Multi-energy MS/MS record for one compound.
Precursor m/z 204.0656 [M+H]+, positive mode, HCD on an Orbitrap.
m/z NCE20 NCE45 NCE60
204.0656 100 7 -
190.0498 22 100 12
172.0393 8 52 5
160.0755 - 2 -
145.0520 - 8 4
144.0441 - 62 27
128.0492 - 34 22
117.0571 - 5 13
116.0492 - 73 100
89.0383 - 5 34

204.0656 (C11H10NO3+) rules the low-energy spectrum, and 116.0492 (C8H6N+) rules the high-energy one.
- Which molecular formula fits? C11H9NO3
- Resolved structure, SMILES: COc1c(C(=O)O)cnc2ccccc12
- Known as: 4-methoxyquinoline-3-carboxylic acid
